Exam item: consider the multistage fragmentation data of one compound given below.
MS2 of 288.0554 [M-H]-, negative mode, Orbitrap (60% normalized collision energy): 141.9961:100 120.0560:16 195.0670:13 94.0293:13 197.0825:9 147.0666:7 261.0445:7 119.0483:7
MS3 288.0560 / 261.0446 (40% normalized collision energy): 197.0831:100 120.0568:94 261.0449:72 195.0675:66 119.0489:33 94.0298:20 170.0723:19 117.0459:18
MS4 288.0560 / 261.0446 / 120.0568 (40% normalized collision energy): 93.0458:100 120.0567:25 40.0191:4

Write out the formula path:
C12H10N5O2S-, minus CHN gives C11H9N4O2S-, minus C5H3NO2S gives C6H6N3-
{"formula": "C12H11N5O2S", "smiles": "Cc1cnn2cc(NS(=O)(=O)c3cccnc3)cnc12"}
